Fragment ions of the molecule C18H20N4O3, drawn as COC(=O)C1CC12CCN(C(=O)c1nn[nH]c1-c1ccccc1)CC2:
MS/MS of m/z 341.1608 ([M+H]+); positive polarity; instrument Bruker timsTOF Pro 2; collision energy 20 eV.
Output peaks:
Masse 136.0755 Int. 7.4 [C8H10NO+]
Masse 146.0600 Int. 24.8 [C9H8NO+]
Masse 168.1023 Int. 13.0 [C9H14NO2+]
Masse 201.0773 Int. 7.4 [C10H9N4O+]
Masse 236.1090 Int. 4.2
Masse 268.1320 Int. 4.8
Masse 281.1280 Int. 25.7
Masse 285.1604 Int. 7.5
Masse 296.1272 Int. 12.9
Masse 309.1356 Int. 12.8 [C17H17N4O2+]
Masse 313.1552 Int. 100.0
Masse 341.1616 Int. 19.7 [C18H21N4O3+]
Ion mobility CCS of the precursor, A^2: 176.1
